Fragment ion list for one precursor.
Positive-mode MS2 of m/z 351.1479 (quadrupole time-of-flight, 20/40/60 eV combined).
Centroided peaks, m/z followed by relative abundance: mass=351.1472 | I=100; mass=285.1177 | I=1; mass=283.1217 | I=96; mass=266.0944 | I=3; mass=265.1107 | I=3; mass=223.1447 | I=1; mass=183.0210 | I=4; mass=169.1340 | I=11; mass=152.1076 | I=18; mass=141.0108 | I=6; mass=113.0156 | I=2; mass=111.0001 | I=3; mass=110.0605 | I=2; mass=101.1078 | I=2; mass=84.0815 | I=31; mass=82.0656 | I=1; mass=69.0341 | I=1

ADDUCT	[M+H]+
FORMULA	C18H23ClN2O3
SMILES	O=C(CCOc1ccc(Cl)cc1)NC1CCN(C(=O)C2CC2)CC1
